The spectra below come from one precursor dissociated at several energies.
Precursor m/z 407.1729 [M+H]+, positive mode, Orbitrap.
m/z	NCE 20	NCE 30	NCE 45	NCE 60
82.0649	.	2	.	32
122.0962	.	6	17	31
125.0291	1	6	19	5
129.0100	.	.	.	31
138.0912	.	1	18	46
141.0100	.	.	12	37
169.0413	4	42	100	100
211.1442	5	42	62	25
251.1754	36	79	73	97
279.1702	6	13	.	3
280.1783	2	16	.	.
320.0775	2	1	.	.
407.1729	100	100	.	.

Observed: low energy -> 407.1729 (C21H28ClN2O4+) base peak; high energy -> 169.0413 (C9H10ClO+) base peak.
Fragments: 280.1783 C15H24N2O3+, 279.1702 C15H23N2O3+, 251.1754 C14H23N2O2+, 211.1442 C11H19N2O2+, 169.0413 C9H10ClO+, 138.0912 C8H12NO+, 129.0100 C6H6ClO+, 122.0962 C8H12N+
Formula: C21H27ClN2O4
Smiles: CN1CC2(CC3CCC(C2)N3C(=O)C(C)(C)Oc2ccc(Cl)cc2)OCC1=O
